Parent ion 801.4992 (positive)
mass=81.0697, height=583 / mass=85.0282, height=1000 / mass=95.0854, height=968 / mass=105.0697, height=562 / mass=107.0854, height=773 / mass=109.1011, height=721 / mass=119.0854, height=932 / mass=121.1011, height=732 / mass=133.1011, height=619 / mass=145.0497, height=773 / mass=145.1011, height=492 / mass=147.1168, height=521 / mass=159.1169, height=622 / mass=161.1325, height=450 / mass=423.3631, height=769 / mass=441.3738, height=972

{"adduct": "[M+H]+", "formula": "C42H72O14", "fragments": "441.3738 C30H49O2+, 95.0854 C7H11+, 85.0282 C4H5O2+", "rdbe": "7", "class": "Steroidal glycosides", "smiles": "CC(CCC(O)C(C)(C)O)C1CCC2(C)C3CC=C4C(CCC(OC5OC(COC6OC(CO)C(O)C(O)C6O)C(O)C(O)C5O)C4(C)C)C3(C)C(O)CC12C", "name": "Mogroside II-A2", "instrument": "Orbitrap ID-X, MSn scans merged into one pseudo-MS2", "collision_energy": "NCE 15/20/40/60 merged"}
